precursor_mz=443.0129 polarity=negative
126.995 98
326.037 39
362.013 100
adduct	[M-H]-
neutral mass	444.0199
formula	C22H15Cl3N2O2
smiles	Cc1cc(C(C#N)c2ccc(Cl)cc2)c(Cl)cc1NC(=O)c1cc(Cl)ccc1O
name	ZT-1a
instrument	Orbitrap ID-X
collision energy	60% (normalized)
